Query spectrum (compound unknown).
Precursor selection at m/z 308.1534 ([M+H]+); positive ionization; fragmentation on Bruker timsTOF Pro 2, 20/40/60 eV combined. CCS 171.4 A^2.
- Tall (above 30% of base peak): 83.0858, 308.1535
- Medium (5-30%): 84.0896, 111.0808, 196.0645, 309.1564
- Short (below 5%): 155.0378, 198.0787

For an [M+H]+ ion, the uncharged species has mass 308.1534 - 1.0073 = 307.1461 Da.
Of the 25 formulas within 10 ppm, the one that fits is C16H22ClN3O (+3.2 ppm, RDBE 7).
Fragments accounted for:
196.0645 C9H11ClN3+, loss of C7H12O
155.0378 C7H8ClN2+, loss of C9H15NO
111.0808 C7H11O+, loss of C9H12ClN3
83.0858 C6H11+, loss of C10H12ClN3O
Proposed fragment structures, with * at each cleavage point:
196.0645 *N1CCN(c2ccc(Cl)cn2)CC1
111.0808 *C(=O)C1(CC)CCC1
83.0858 *C1(CC)CCC1
Formula C16H22ClN3O - structure CCC1(C(=O)N2CCN(c3ccc(Cl)cn3)CC2)CCC1.
